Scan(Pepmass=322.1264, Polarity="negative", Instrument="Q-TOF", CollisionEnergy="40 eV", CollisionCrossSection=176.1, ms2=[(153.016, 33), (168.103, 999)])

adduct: [M-H]-
neutral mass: 323.1333
formula: C17H19F2NO3
precursor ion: C17H18F2NO3-
fragments: 168.103 C9H14NO2-; 153.016 C8H3F2O-
smiles: O=C(O)C1CC2CCCCC2N1C(=O)Cc1cc(F)ccc1F
